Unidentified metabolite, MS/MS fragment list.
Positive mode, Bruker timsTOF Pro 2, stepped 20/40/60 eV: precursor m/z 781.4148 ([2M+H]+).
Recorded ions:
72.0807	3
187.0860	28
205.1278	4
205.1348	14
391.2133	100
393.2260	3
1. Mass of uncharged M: 390.2056
2. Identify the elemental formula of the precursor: C46H53N8O4+
3. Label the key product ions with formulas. 391.2133 C23H27N4O2+, 205.1348 C12H17N2O+, 187.0860 C11H11N2O+, 72.0807 C4H10N+
4. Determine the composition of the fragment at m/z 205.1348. C12H17N2O+
5. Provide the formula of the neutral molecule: C23H26N4O2
6. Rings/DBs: 13
7. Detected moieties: amide; lactam; benzene ring; imidazole
8. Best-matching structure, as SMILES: c12nc(CCC(=O)N(CC)C3CCN(c4ccccc4)C3=O)[nH]c1cccc2C
